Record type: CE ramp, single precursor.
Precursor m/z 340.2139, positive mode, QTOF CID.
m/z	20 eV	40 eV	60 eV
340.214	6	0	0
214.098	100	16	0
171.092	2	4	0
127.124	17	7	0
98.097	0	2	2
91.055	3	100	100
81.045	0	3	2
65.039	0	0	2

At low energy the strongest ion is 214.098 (C12H12N3O+), but at high energy 91.055 (C7H7+) outgrows it.
adduct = [M+H]+
fragments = 214.098 C12H12N3O+; 127.124 C7H15N2+; 91.055 C7H7+
formula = C19H25N5O
smiles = O=C(NCc1nccn1Cc1ccccc1)N1CCN(C2CC2)CC1
